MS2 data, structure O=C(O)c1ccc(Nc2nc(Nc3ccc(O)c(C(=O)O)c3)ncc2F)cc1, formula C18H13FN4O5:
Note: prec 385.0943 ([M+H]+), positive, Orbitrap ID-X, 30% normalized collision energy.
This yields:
339.0885 <8> <C17H12FN4O3+>
349.0730 <7> <C18H10FN4O3+>
367.0835 <100> <C18H12FN4O4+>
385.0944 <24> <C18H14FN4O5+>
